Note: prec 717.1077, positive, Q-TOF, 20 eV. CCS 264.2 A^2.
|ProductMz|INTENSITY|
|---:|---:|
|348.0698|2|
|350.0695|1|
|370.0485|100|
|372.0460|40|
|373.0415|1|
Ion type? [2M+Na]+. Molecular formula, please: C14H18ClNO5S.
